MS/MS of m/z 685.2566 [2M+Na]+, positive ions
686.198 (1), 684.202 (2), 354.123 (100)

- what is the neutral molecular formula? C17H18FN3O3
- DBE: 10
- Instrument: Bruker timsTOF Pro 2
- CE: 20 eV
- Collision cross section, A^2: 238.8
